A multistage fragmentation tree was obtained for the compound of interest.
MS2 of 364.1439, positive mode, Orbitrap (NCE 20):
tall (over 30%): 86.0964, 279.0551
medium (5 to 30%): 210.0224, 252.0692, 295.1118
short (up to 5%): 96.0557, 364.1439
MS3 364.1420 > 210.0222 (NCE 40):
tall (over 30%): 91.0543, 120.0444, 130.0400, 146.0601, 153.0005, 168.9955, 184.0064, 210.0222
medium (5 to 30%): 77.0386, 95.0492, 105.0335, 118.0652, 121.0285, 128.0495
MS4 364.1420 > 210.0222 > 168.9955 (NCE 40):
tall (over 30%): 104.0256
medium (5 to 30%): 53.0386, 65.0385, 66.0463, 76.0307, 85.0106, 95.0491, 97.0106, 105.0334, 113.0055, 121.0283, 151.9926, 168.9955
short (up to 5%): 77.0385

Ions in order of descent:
C16H22N5O3S+ -(C7H14N4)-> C9H8NO3S+ -(C2H3N)-> C7H5O3S+
Selected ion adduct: [M+H]+. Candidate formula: C16H21N5O3S. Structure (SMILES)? n1cnn(CCNC(=O)c2ccccc2S(=O)(=O)N2CCCCC2)c1.
